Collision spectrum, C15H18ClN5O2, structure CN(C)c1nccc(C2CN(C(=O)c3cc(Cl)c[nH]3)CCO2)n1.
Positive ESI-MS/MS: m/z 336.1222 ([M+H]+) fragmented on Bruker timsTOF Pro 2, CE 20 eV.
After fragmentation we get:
166.098, 0.08;
171.033, 0.45 C7H8ClN2O+;
209.140, 1.00 C10H17N4O+;
235.120, 0.06 C11H15N4O2+;
336.123, 0.61 C15H19ClN5O2+
